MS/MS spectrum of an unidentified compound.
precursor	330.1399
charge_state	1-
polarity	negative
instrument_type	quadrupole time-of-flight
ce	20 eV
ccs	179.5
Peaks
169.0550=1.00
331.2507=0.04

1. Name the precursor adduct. [M-H]-
2. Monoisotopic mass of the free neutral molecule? 331.1467
3. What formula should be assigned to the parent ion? C16H20N5OS-
4. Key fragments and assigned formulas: 169.0550 C6H9N4S-
5. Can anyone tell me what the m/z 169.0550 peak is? C6H9N4S-
6. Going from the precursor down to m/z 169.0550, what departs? C10H11NO
7. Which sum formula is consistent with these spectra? C16H21N5OS
8. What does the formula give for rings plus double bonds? 9
9. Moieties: amide, thioether, benzene ring
10. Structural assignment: CNC(=O)C(Cc1ccccc1)Sc1nnnn1C1CCCC1
11. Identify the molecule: 2-[(1-cyclopentyl-1H-1,2,3,4-tetrazol-5-yl)sulfanyl]-N-methyl-3-phenylpropanamide
